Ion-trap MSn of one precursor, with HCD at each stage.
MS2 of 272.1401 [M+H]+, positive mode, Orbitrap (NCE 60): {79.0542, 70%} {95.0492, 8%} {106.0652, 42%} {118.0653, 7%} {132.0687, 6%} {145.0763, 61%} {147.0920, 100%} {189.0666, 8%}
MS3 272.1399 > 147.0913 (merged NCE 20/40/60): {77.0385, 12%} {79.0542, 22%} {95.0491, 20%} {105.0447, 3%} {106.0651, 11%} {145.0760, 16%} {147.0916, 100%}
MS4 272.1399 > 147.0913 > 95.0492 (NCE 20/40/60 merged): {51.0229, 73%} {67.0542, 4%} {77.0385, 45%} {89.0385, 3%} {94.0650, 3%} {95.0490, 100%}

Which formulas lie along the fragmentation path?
C15H18N3O2+ -(C6H7NO2)-> C9H11N2+
What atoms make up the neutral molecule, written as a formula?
C15H17N3O2
Top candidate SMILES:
Cc1ncc2c(n1)CCCC2NC(=O)Cc1ccco1
